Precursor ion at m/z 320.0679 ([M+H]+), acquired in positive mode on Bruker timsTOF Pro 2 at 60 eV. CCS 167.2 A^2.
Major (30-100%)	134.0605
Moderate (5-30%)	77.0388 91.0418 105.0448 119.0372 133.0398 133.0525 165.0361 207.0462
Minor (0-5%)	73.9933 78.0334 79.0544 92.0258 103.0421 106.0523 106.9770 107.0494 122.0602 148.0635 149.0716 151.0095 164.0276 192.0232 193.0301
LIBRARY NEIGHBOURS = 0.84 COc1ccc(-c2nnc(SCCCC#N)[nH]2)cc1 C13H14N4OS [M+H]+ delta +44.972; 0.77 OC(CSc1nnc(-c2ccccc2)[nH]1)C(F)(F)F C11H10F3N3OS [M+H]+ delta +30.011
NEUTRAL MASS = 319.0602
CANDIDATE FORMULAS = C12H12F3N3O2S (+1.2 ppm), C22H9NO2 (-8.5 ppm), C10H11F6N3S (+8.9 ppm), C8H19Cl2N5O2S (-9.5 ppm); 72 CHNOPSFCl formulas within 10 ppm
FORMULA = C12H12F3N3O2S
FRAGMENTS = 192.0232 C8H6N3OS+; 164.0276 C7H6N3S+; 107.0494 C7H7O+; 77.0388 C6H5+
SMILES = n1nc(SCC(O)C(F)(F)F)[nH]c1-c1ccc(OC)cc1
